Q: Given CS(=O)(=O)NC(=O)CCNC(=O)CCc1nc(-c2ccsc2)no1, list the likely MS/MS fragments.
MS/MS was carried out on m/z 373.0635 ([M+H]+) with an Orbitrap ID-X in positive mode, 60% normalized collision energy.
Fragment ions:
**high [>30%]** 55.0176 [C3H3O+]	179.0274 [C8H7N2OS+]
**mid [5-30%]** 72.0441 [C3H6NO+]	84.0441 [C4H6NO+]	100.0212	100.0390 [C4H6NO2+]	125.0166 [C5H5N2S+]	126.0547 [C6H8NO2+]	136.0214
**low [<5%]** 44.0493 [C2H6N+]	54.0336 [C3H4N+]	73.0281	98.0597 [C5H8NO+]	112.0390 [C5H6NO2+]	151.0322 [C7H7N2S+]
